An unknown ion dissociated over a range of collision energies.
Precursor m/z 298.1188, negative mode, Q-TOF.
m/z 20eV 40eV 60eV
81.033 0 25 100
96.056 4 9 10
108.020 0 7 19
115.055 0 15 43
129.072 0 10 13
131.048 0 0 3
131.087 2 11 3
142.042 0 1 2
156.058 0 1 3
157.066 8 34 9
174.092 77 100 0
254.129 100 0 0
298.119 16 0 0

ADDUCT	[M-H]-
FORMULA	C16H17N3O3
SMILES	c1cccc(C2CC2C(=O)Nc2ccn(CC(=O)O)n2)c1C
